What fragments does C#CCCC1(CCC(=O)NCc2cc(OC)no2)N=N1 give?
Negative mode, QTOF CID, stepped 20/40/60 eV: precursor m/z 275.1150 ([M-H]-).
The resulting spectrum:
275.114:100[C13H15N4O3-] 95.025:54[C4H3N2O-] 147.057:37[C8H7N2O-] 164.083:34[C8H10N3O-] 173.072:20[C10H9N2O-] 97.041:18[C4H5N2O-] 119.060:18[C7H7N2-] 93.046:15[C5H5N2-] 146.072:15[C8H8N3-] 96.007:11 121.076:8[C7H9N2-] 82.028:8[C4H4NO-]
CCS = 162.3
